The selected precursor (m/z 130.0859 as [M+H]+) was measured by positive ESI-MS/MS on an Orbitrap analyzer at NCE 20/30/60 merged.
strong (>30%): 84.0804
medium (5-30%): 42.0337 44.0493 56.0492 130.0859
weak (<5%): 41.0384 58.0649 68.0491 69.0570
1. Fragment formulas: 84.0804 C5H10N+; 68.0491 C4H6N+; 56.0492 C3H6N+; 44.0493 C2H6N+; 42.0337 C2H4N+
2. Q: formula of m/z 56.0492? C3H6N+
3. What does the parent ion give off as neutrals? CH2O2 (formic acid (or H2O + CO)) to 84.0804
4. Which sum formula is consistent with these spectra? C6H11NO2
5. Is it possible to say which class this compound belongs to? Carboxylic acids and derivatives
6. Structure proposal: C1(C(=O)O)(N(C)C)CC1
